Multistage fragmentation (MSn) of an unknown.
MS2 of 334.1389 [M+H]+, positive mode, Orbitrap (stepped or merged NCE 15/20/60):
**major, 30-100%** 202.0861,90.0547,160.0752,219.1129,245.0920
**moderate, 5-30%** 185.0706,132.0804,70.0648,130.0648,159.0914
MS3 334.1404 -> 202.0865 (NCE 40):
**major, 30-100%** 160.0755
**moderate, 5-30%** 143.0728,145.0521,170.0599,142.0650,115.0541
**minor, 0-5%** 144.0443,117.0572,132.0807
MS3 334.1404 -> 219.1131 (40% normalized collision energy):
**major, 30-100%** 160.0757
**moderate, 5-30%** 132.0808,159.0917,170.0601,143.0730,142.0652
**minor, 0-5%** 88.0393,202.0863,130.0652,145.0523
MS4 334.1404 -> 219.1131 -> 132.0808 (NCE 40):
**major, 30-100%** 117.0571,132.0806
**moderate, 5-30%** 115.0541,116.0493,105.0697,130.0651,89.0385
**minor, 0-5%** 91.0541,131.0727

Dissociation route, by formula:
C16H20N3O5+ -(C4H8N2O3)-> C12H12NO2+
C16H20N3O5+ -(C4H5NO3)-> C12H15N2O2+ -(C3H5NO2)-> C9H10N+
{"formula": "C16H19N3O5", "smiles": "COC(=O)CNC(=O)NC(Cc1c[nH]c2ccccc12)C(=O)OC"}
